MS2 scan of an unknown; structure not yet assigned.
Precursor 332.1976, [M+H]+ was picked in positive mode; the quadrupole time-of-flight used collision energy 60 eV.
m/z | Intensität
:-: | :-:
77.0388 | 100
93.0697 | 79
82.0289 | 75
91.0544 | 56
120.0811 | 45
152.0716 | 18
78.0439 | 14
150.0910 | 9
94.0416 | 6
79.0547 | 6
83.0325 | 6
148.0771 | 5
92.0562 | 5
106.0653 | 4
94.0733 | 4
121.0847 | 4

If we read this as [M+H]+, the neutral should be 332.1976 - 1.0073 = 331.1903 Da.
At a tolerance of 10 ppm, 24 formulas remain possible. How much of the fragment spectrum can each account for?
C11H25N9OS +0.1 ppm, 95%
C15H26FN3O4 -1.2 ppm, 95%
C18H25N3O3 +2.2 ppm, 97%
C12H26N7O2P +5.3 ppm, 99%
C11H22FN9O2 +6.9 ppm, 99%
Equal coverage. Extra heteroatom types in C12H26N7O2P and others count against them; C18H25N3O3 stands (+2.2 ppm, RDBE 8).
Proposed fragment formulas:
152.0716 C8H10NO2+, loss of C10H16N2O
150.0910 C9H12NO+, loss of C9H14N2O2
148.0771 C9H10NO+, loss of C9H16N2O2
120.0811 C8H10N+, loss of C10H16N2O3
106.0653 C7H8N+, loss of C11H18N2O3
91.0544 C7H7+, loss of C11H19N3O3
82.0289 C4H4NO+, loss of C14H22N2O2
Cleavage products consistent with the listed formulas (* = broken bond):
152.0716 *C(=O)c1c(C)noc1C(C)C
150.0910 *Cc1ncc(C)c(OC)c1C
148.0771 *Cc1ncc(C)c(OC)c1C
120.0811 *Cc1ncc(C)c(*)c1C
Pretty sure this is COc1c(C)cnc(CN(C)C(=O)c2c(C)noc2C(C)C)c1C - formula checks out as C18H25N3O3.
